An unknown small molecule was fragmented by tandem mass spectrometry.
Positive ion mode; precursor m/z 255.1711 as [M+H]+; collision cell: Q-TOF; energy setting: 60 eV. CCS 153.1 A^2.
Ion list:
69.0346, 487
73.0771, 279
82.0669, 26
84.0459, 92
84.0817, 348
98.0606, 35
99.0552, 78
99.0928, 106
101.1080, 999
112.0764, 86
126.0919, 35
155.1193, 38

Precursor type [M+H]+; M(neutral) = 255.1711 - 1.0073 = 254.1638 Da.
Candidates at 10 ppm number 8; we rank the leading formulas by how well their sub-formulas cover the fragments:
C13H22N2O3 +3.1 ppm, 99%
C11H19FN6 -6.7 ppm, 69%
C11H24F2N2S +3.9 ppm, 66%
C7H23N6O2P +7.1 ppm, 66%
C10H23FN2O4 -1.4 ppm, 49%
Alternative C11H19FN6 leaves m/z 69.0346 unexplained; C13H22N2O3 annotates it as C4H5O+.
Formula C13H22N2O3 matches the most product ion signal (+3.1 ppm, 4 rings plus double bonds).
Top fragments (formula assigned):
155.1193 C8H15N2O+, loss of C5H8O2
112.0764 C6H10NO+, loss of C7H13NO2
101.1080 C5H13N2+, loss of C8H10O3
99.0928 C5H11N2+, loss of C8H12O3
84.0817 C5H10N+, loss of C8H13NO3
84.0459 C4H6NO+, loss of C9H17NO2
69.0346 C4H5O+, loss of C9H18N2O2
For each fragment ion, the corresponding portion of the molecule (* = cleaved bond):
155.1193 *CCC(=O)N1CCCN(*)CC1
101.1080 *N1CCCN(*)CC1
99.0928 *N1CCCN(*)CC1
84.0459 *N(*)C(=O)C1CC1
Structure: COCCC(=O)N1CCCN(C(=O)C2CC2)CC1 (C13H22N2O3).
